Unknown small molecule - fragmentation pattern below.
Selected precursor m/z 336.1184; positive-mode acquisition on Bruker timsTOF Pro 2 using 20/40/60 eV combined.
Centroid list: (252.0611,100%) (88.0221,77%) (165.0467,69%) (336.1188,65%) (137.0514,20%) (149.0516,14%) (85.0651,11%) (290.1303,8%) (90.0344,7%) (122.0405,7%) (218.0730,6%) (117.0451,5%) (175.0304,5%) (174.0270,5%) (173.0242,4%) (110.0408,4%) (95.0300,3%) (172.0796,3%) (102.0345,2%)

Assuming [M+H]+, subtracting the adduct gives 336.1184 - 1.0073 = 335.1111 Da for the neutral.
Accurate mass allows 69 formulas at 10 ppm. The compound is C16H18FN3O2S (+2.2 ppm, 9 rings plus double bonds).
Peak-by-peak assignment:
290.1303 C15H17FN3O2+, loss of CH2S
252.0611 C11H11FN3OS+, loss of C5H8O
165.0467 C8H6FN2O+, loss of C8H13NOS
149.0516 C8H6FN2+, loss of C8H13NO2S
137.0514 C7H6FN2+, loss of C9H13NO2S
88.0221 C3H6NS+, loss of C13H13FN2O2
85.0651 C5H9O+, loss of C11H10FN3OS
Suggested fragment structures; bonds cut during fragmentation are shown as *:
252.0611 *N1CSCC1c1nc(-c2ccccc2F)no1
165.0467 *c1nc(-c2ccccc2F)no1
88.0221 *C1CSCN1*
85.0651 *C(=O)C(C)(C)C
Verdict: CC(C)(C)C(=O)N1CSCC1c1nc(-c2ccccc2F)no1 (formula C16H18FN3O2S).
